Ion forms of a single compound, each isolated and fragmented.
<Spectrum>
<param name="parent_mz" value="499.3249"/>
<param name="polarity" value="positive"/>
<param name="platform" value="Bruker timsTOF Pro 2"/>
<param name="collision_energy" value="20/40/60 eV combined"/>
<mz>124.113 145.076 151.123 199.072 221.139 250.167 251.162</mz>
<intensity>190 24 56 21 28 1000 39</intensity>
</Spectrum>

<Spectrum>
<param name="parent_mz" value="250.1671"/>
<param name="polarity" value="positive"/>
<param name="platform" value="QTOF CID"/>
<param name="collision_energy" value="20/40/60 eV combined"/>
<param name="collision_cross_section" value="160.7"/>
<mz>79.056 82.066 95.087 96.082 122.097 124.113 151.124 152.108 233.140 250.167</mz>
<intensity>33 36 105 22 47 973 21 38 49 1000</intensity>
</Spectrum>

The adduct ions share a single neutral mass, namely 249.1588 from 499.3249 as [2M+H]+, 249.1598 from 250.1671 as [M+H]+.
formula: C12H19N5O
fragments: from the [2M+H]+ precursor, 250.167 C12H20N5O+; 151.123 C9H15N2+; 124.113 C8H14N+
smiles: O=C(NCc1c[nH]nn1)C12CCCCC1NCC2
